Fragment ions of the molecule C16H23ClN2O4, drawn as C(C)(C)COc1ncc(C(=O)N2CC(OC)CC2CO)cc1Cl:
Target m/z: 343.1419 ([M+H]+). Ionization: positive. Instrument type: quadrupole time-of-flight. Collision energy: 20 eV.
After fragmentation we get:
> 30 %: 114.0917 [C6H12NO+]	155.9854 [C6H3ClNO2+]	212.0481 [C10H11ClNO2+]	343.1424 [C16H24ClN2O4+]
5–30 %: 82.0653 [C5H8N+]	287.0798 [C12H16ClN2O4+]
